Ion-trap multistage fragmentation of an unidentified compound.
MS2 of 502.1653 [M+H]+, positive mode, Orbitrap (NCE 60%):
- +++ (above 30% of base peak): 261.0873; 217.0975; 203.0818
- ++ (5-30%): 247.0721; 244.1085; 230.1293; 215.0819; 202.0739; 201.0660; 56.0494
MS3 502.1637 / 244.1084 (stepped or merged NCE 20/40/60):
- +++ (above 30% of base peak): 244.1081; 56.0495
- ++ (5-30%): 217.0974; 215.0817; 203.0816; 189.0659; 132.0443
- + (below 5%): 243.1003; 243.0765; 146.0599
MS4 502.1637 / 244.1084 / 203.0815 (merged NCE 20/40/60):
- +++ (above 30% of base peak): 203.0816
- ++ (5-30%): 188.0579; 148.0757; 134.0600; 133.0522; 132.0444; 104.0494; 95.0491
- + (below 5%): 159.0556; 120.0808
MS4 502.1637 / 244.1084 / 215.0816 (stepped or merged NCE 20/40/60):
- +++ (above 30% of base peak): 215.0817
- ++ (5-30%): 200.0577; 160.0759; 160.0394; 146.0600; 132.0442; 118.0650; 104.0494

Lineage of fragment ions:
C24H28N3O7S+, minus C11H14O5S gives C13H14N3O2+, minus C2H3N gives C11H11N2O2+
C24H28N3O7S+, minus C11H14O5S gives C13H14N3O2+, minus CH3N gives C12H11N2O2+
State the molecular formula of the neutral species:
C24H27N3O7S
Identified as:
Asapiprant
Any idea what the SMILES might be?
CC(C)Oc1ccc(S(=O)(=O)N2CCN(c3ccc(-c4ncco4)c(OCC(=O)O)c3)CC2)cc1
